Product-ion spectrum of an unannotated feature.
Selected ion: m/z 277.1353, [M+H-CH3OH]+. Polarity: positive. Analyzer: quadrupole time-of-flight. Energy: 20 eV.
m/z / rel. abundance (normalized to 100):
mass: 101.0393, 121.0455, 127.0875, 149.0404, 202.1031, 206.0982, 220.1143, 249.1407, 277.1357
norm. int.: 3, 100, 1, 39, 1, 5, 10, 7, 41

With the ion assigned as [M+H-CH3OH]+, the free molecule has mass 277.1353 + 31.0189 = 308.1542.
Note: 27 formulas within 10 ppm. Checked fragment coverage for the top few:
C16H21FN2O3 +2.0 ppm, 100%
C10H22FN6O2P +5.4 ppm, 75%
C9H18F2N8O2 +7.0 ppm, 94%
C11H19F3N6O -9.8 ppm, 61%
The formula C16H21FN2O3 best accounts for the observed fragments, at +2.0 ppm and RDBE 7.
Candidate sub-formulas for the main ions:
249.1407 C14H18FN2O+, loss of carbon monoxide (CO)
220.1143 C13H15FNO+, loss of C2H3NO
206.0982 C12H13FNO+, loss of C3H5NO
149.0404 C9H6FO+, loss of C6H12N2O
121.0455 C8H6F+, loss of C7H12N2O2
Confirmed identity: 4-[2-(2-fluorophenyl)-2-methoxypropanoyl]-1-methyl-1,4-diazepan-2-one, C16H21FN2O3, COC(C)(C(=O)N1CCCN(C)C(=O)C1)c1ccccc1F
